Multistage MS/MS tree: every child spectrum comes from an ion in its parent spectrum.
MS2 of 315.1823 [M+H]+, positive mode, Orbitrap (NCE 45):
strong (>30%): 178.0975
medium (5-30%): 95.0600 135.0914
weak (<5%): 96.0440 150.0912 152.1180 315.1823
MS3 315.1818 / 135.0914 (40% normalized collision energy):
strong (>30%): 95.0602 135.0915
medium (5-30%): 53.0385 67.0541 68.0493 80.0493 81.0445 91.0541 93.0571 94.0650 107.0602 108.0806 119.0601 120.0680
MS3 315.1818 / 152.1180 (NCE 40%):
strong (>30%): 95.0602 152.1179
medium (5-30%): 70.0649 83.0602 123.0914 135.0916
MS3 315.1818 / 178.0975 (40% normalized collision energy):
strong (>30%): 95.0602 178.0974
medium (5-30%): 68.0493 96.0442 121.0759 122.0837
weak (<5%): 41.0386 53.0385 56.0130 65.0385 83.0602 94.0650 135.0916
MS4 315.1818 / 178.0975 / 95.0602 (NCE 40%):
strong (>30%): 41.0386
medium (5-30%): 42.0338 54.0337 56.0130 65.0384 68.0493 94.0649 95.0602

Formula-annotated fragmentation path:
C17H23N4O2+, minus C9H12N2O2 gives C8H11N2+
C17H23N4O2+, minus C9H9NO2 gives C8H14N3+
C17H23N4O2+, minus C8H11NO gives C9H12N3O+, minus C4H5NO gives C5H7N2+
Formula: C17H22N4O2
Smiles: CCOc1ccc(NC(=O)N2CC(Cn3cc(C)cn3)C2)cc1
